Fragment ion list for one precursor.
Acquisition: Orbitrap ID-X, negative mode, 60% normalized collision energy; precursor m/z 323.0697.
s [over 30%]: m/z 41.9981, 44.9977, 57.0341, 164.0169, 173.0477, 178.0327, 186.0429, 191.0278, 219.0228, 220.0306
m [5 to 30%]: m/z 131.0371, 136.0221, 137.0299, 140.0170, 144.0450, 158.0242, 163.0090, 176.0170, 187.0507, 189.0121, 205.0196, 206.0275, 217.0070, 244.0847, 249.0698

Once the [M+HCOO]- adduct is accounted for, M = 323.0697 - 44.9982 = 278.0715 Da.
Exam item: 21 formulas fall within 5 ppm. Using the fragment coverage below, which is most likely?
C7H15N6O2PS +0.1 ppm, 99%
C8H15ClN6OS -0.6 ppm, 83%
C13H14N2O3S -3.7 ppm, 100%
C7H13F3N2O6 -3.9 ppm, 72%
Candidate C13H14N2O3S preferred (-3.7 ppm, RDBE 8); candidates such as C7H15N6O2PS achieve the same coverage only with more heteroatom kinds.
Interpreting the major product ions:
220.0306 C10H8N2O2S-, loss of C4H7O3
219.0228 C10H7N2O2S-, loss of C4H8O3
191.0278 C9H7N2OS-, loss of C5H8O4
178.0327 C9H8NOS-, loss of C5H7NO4
164.0169 C8H6NOS-, loss of C6H9NO4
57.0341 C3H5O-, loss of C11H10N2O4S
41.9981 CNO-, loss of C13H15NO4S; cyanate
Record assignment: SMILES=C1(C)(O)CN(C(=O)c2ccc3c(c2)NC(=O)CS3)C1; formula=C13H14N2O3S
